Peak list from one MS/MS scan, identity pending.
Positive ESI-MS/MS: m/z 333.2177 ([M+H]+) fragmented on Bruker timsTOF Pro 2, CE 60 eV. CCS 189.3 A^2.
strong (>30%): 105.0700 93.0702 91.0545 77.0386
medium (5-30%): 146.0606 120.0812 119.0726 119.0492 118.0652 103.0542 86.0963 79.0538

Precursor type [M+H]+; M(neutral) = 333.2177 - 1.0073 = 332.2104 Da.
Elemental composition C19H28N2O3 (+1.3 ppm, RDBE 7), picked from 18 formulas within 10 ppm.
The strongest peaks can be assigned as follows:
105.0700 C8H9+, loss of C11H20N2O3
93.0702 C7H9+, loss of C12H20N2O3
91.0545 C7H7+, loss of C12H22N2O3; benzyl/tropylium
79.0538 C6H7+, loss of C13H22N2O3
77.0386 C6H5+, loss of C13H24N2O3; phenyl
ID: CC(NC(=O)NCc1ccc(COC2CCOCC2)cc1)C1CC1  FORMULA: C19H28N2O3
